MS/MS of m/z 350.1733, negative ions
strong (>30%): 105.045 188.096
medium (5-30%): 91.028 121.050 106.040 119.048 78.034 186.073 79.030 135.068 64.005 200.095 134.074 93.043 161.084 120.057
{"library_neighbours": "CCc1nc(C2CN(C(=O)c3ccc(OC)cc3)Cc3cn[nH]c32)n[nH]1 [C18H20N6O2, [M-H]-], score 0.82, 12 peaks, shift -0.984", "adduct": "[M-H]-", "candidate_formulas": "C18H21N7O (-0.5 ppm), C15H30NO6P (-1.4 ppm), C16H31FNO2PS (+2.5 ppm), C12H25F4N3O4 (+7.0 ppm), C14H26F5NO3 (-7.7 ppm); 38 CHNOPSFCl formulas within 10 ppm", "formula": "C18H21N7O", "smiles": "CCc1cncc(C(=O)N2Cc3c[nH]nc3C(c3nnc(CC)[nH]3)C2)c1", "instrument": "Bruker timsTOF Pro 2", "collision_energy": "60 eV", "ccs": "195.4"}
